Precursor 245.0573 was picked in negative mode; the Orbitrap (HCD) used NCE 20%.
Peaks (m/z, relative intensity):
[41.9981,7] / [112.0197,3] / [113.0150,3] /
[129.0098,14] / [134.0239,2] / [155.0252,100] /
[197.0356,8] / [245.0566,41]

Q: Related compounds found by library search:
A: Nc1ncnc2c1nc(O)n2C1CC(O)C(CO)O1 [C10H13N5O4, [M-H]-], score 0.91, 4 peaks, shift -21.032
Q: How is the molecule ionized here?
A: [M-H]-
Q: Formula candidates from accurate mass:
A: C12H16ClFS (+0.2 ppm), C12H10N2O4 (+2.1 ppm), C9H11FN2O5 (-2.5 ppm); 13 CHNOPSFCl formulas within 5 ppm
Q: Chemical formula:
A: C9H11FN2O5
Q: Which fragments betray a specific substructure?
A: 41.9981 = cyanate
Q: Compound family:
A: Pyrimidine 2-deoxyribonucleosides
Q: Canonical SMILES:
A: O=c1[nH]c(=O)n(C2CC(O)C(CO)O2)cc1F
Q: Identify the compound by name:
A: floxuridine
